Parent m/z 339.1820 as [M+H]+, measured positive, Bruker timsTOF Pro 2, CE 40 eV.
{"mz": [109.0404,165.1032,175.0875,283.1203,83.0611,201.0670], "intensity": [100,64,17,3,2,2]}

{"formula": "C19H22N4O2", "groups": "amide, benzene ring, pyrazole", "smiles": "Cc1c(NC(=O)c2cnn(CC(C)C)c2C)cccc1-c1ncco1"}
